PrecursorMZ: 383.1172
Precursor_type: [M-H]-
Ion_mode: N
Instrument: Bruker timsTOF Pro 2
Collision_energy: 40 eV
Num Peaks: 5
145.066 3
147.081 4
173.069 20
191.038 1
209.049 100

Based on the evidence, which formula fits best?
C21H21ClN2O3
What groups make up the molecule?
amide; lactam; benzene ring; aryl chloride
What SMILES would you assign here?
O=C(CC1CCOc2ccccc21)Nc1cc(N2CCCC2=O)ccc1Cl
